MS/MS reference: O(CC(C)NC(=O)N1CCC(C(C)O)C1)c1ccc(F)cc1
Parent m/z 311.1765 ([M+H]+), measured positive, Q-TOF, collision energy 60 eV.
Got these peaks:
S (30-100%) | 68.0499, 69.0700, 79.0548, 81.0700, 98.0970
M (5-30%) | 69.0576, 70.0654, 77.0387, 82.0278, 82.0660, 83.0299, 83.0726, 95.0300, 96.0462, 96.0818, 125.0404
